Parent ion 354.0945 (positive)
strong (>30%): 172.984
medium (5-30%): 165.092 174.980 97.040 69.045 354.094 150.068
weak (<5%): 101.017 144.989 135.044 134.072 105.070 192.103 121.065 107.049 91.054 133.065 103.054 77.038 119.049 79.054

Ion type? [M+H]+
What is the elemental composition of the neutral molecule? C15H19N3O3S2
Which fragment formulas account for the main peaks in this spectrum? 172.984 C5H5N2OS2+, 165.092 C10H13O2+
What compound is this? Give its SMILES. COc1ccc(CCNC(=O)CSc2nnc(C)s2)cc1OC
Instrument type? Bruker timsTOF Pro 2
CE: stepped 20/40/60 eV
Collision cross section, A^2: 167.6
